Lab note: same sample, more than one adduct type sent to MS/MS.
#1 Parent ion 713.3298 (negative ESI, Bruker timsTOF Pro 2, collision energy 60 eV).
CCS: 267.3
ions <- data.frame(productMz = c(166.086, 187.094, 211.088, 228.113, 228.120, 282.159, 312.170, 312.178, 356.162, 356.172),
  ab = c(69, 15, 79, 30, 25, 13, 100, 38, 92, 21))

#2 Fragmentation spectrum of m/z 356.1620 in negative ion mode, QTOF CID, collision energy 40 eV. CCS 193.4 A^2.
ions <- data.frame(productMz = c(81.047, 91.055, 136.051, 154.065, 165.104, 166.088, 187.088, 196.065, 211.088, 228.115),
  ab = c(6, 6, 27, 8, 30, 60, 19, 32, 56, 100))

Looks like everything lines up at 357.1685 from 713.3298 as [2M-H]-; 357.1693 from 356.1620 as [M-H]- neutral.
Formula	C19H23N3O4
Fragments	from the [2M-H]- precursor, 356.162 C19H22N3O4-; 312.170 C18H22N3O2-; 228.113 C13H14N3O-; 211.088 C13H11N2O-; 166.086 C9H12NO2-
Smiles	Cc1c(C(=O)N(CC(=O)O)Cc2ccccc2)cnn1C1CCOCC1
Name	2-{N-benzyl-1-[5-methyl-1-(oxan-4-yl)-1H-pyrazol-4-yl]formamido}acetic acid
